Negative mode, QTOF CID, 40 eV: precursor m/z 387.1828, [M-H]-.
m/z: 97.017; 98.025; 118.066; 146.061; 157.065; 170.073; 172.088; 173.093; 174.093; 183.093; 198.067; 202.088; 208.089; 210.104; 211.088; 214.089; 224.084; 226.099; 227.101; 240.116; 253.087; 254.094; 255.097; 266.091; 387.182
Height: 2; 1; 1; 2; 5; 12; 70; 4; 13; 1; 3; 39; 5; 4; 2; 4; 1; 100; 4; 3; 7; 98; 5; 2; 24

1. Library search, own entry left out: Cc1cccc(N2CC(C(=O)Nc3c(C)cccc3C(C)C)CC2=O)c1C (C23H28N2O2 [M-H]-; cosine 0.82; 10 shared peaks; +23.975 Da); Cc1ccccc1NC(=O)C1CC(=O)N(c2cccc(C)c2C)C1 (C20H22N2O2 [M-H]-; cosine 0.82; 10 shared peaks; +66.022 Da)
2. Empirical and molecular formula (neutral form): C23H24N4O2
3. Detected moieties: amide, lactam, benzene ring, imidazole
4. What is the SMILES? C1C(=O)N(C(C)c2ccccc2)CC1C(=O)Nc1cccc(-c2nccn2C)c1
